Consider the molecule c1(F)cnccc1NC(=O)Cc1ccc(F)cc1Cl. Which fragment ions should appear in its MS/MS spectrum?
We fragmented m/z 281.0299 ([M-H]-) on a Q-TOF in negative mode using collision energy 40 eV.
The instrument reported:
strong (>30%): 111.036 [C5H4FN2-] 143.007 [C7H5ClF-]
medium (5-30%): 91.030 [C5H3N2-] 149.028 150.033 168.987 [C8H3ClFO-] 169.991 261.024 [C13H7ClFN2O-]
weak (<5%): 225.048 [C13H6FN2O-]
